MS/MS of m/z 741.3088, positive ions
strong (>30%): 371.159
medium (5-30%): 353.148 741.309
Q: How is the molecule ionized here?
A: [2M+H]+
Q: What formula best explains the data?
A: C18H21F3N2O3
Q: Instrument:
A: Bruker timsTOF Pro 2
Q: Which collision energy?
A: 20 eV
Q: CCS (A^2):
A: 255.7
